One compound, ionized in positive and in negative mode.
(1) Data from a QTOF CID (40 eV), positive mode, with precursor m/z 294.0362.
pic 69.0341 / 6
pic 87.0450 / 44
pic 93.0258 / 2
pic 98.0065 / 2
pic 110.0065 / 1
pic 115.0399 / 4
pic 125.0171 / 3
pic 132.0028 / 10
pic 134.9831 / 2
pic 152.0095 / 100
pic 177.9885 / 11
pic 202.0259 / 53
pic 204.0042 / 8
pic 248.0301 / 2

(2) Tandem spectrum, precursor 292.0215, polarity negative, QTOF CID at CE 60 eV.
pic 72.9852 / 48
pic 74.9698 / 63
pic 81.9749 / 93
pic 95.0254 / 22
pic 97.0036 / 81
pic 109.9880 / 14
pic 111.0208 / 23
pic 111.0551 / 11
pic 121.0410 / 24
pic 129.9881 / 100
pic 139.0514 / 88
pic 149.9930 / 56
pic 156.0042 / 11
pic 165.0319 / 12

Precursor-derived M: 293.0289 from 294.0362 as [M+H]+; 293.0288 from 292.0215 as [M-H]-.
FORMULA	C9H9F2N3O4S
FRAGMENTS	from the [M+H]+ precursor, 177.9885 C4H2F2N3OS+, 132.0028 C3H3FN3S+, 115.0399 C5H7O3+, 87.0450 C4H7O2+, 69.0341 C4H5O+
SMILES	C1CC(C(=O)Nc2nnc(C(F)F)s2)OC1C(=O)O
NAME	(2R,5S)-5-{[5-(difluoromethyl)-1,3,4-thiadiazol-2-yl]carbamoyl}oxolane-2-carboxylic acid
